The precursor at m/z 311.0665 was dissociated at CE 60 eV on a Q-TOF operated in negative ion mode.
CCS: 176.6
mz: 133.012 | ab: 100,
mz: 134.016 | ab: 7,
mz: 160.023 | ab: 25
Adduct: [M-H]-
Candidate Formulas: C11H21ClN2O2S2 (+1.5 ppm), C17H13FN2OS (+1.6 ppm), C11H18ClFN2O3S (+8.7 ppm); 69 CHNOPSFCl formulas within 10 ppm
Formula: C17H13FN2OS
Precursor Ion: C17H12FN2OS-
Smiles: c1cc(F)ccc1C(=O)NCc1nc(-c2ccccc2)cs1
